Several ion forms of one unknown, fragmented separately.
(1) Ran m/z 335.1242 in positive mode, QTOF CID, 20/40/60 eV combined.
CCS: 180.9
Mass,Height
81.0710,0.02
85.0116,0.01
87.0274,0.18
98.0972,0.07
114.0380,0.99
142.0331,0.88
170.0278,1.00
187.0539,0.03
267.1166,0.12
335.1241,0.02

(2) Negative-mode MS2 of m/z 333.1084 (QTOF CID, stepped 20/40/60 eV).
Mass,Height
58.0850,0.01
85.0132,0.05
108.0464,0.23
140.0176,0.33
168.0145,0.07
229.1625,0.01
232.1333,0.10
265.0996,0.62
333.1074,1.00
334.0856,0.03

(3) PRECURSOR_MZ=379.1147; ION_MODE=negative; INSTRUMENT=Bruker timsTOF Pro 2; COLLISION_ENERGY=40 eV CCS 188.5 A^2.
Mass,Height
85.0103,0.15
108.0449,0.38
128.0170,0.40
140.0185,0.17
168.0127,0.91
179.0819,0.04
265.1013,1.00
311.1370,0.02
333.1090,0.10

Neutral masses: 334.1169 from 335.1242 as [M+H]+; 334.1157 from 333.1084 as [M-H]-; 334.1165 from 379.1147 as [M+HCOO]-.
1. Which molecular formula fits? C14H20F2N2O3S
2. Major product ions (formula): from the [M-H]- precursor, 140.0176 C6H6NOS-
3. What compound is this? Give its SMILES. s1c(C)c(C)n(CC(=O)NC2CCC(OC(F)F)CC2)c1=O
